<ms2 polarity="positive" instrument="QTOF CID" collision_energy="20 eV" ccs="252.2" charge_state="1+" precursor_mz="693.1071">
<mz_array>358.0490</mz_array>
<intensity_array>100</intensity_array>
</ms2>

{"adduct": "[2M+Na]+", "formula": "C13H18ClNO5S"}
